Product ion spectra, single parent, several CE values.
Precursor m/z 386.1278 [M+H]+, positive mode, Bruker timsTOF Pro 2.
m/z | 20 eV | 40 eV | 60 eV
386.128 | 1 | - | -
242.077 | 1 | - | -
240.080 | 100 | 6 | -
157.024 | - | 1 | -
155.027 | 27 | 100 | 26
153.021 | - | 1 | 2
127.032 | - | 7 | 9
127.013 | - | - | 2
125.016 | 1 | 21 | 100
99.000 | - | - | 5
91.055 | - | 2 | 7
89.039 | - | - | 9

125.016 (C7H6Cl+) becomes the base peak at high energy, while 240.080 (C12H15ClNO2+) holds that role at low energy.
1. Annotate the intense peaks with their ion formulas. 240.080 C12H15ClNO2+; 155.027 C8H8ClO+; 125.016 C7H6Cl+
2. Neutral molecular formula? C20H20ClN3O3
3. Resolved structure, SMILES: COc1cccc(Cl)c1CN1CCOCC1c1nc(-c2ccccc2)no1
4. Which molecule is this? 4-[(2-chloro-6-methoxyphenyl)methyl]-3-(3-phenyl-1,2,4-oxadiazol-5-yl)morpholine
